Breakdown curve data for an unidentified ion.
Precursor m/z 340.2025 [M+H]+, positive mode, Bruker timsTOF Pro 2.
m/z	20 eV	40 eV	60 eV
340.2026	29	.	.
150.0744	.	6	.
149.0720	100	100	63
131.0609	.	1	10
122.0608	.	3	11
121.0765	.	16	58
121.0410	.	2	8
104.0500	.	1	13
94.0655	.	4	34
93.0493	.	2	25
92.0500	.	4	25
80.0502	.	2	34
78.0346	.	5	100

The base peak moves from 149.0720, C8H9N2O+, at the lowest energy to 78.0346, C5H4N+, at the highest.
FRAGMENTS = 149.0720 C8H9N2O+, 122.0608 C7H8NO+, 121.0765 C7H9N2+, 104.0500 C7H6N+, 94.0655 C6H8N+, 92.0500 C6H6N+, 80.0502 C5H6N+, 78.0346 C5H4N+
FORMULA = C20H25N3O2
SMILES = N(C)(C)c1ncccc1C(=O)N1CCC(OCc2ccccc2)CC1
